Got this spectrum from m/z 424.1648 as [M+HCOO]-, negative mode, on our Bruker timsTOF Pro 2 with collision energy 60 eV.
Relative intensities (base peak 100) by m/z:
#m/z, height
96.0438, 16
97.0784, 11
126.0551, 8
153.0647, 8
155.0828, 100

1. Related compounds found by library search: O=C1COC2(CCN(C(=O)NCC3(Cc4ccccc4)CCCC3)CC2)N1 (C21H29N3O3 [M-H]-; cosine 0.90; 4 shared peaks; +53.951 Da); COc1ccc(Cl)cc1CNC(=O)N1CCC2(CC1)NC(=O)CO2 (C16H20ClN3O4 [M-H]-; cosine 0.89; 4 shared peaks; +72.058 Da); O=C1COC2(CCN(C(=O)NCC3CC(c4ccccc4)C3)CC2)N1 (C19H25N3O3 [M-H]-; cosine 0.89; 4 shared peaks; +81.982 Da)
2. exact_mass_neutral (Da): 379.1663
3. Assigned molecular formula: C19H26ClN3O3
4. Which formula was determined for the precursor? C20H27ClN3O5-
5. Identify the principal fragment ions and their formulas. 155.0828 C7H11N2O2-, 97.0784 C5H9N2-, 96.0438 C5H6NO-
6. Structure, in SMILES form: CC(C)C(CNC(=O)N1CCC2(CC1)NC(=O)CO2)c1ccc(Cl)cc1
